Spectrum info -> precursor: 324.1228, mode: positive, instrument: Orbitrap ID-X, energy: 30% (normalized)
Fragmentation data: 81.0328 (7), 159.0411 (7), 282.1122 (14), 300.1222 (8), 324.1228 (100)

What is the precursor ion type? [M+H]+. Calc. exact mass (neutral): 323.1158. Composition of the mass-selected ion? C19H18NO4+. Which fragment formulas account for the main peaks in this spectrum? 282.1122 C17H16NO3+. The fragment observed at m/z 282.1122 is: C17H16NO3+. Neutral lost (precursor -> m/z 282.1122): C2H2O. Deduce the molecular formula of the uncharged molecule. C19H17NO4. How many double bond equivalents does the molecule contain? 12. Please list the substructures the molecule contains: benzene ring; pyridine. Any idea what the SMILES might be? O=c1cc(O)c2c(=O)n(-c3ccccc3)c3c(c2o1)CCCCC3.
